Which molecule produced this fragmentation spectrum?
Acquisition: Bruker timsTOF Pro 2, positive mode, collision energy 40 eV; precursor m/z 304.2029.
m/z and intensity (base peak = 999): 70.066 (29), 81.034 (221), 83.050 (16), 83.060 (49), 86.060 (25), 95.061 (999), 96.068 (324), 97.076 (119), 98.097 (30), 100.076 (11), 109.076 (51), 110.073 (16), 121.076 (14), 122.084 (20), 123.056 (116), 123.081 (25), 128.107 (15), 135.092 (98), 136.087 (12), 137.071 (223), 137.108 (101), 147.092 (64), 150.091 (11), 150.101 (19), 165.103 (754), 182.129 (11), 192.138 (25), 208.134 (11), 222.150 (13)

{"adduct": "[M+H]+", "formula": "C17H25N3O2", "smiles": "CC(CCc1ccco1)NC1CCCOC1c1nccn1C"}
